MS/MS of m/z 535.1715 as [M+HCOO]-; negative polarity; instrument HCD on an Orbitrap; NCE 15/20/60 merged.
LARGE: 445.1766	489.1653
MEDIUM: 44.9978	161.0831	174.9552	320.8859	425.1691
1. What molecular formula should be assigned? C23H22F4N6O2
2. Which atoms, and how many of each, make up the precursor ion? C24H23F4N6O4-
3. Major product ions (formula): 489.1653 C23H21F4N6O2-, 445.1766 C22H21F4N6-, 161.0831 C8H9N4-, 44.9978 CHO2-
4. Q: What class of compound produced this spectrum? Pyridines and derivatives / Bipyridines and oligopyridines
5. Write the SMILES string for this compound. Cc1cc(C(C)Nc2nccc(N3C(=O)OCC3C(C)F)n2)ncc1-c1ccnc(C(F)(F)F)c1
